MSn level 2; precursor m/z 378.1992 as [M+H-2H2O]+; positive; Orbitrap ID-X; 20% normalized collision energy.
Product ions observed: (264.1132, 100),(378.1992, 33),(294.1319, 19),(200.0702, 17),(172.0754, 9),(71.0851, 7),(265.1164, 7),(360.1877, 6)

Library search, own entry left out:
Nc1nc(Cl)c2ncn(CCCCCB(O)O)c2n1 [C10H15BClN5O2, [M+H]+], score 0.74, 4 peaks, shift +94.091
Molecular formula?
C21H28BN3O5
Ring/double-bond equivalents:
10
Assign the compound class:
Organic acids and derivatives > Carboxylic acids and derivatives > Amino acids, peptides, and analogues
Can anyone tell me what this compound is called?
Delanzomib
Structure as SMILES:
CC(C)CC(NC(=O)C(NC(=O)c1cccc(-c2ccccc2)n1)C(C)O)B(O)O
